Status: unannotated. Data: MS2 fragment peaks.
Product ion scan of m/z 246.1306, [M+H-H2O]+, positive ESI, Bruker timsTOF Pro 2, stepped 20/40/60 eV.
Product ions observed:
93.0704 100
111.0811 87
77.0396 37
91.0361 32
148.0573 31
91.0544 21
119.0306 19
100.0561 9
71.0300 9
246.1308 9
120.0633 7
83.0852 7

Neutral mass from [M+H-H2O]+: 246.1306 + 17.0033 = 263.1339 Da.
My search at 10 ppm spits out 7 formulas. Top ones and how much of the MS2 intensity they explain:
C12H19F2NO3 +2.2 ppm, 98%
C12H22FNO2S -6.2 ppm, 75%
C15H18FNO2 +6.6 ppm, 75%
No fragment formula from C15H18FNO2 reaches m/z 91.0361, yet C12H19F2NO3 explains it as C4H5F2+.
Result: C12H19F2NO3 explains the most MS/MS signal at +2.2 ppm, RDBE 3.
Fragment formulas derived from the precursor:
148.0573 C6H8F2NO+, loss of C6H10O
111.0811 C7H11O+, loss of C5H7F2NO
93.0704 C7H9+, loss of C5H9F2NO2
91.0544 C7H7+, loss of C5H11F2NO2
91.0361 C4H5F2+, loss of C8H13NO2
Possible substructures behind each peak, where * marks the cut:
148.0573 *CNC(=O)C1(C)CC1(F)F
111.0811 *CC(CC(C)C)C(*)=O
91.0361 *C1(C)CC1(F)F
Compound: 2-{[(2,2-difluoro-1-methylcyclopropyl)formamido]methyl}-4-methylpentanoic acid. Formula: C12H19F2NO3. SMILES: O=C(NCC(CC(C)C)C(=O)O)C1(C)CC1(F)F.
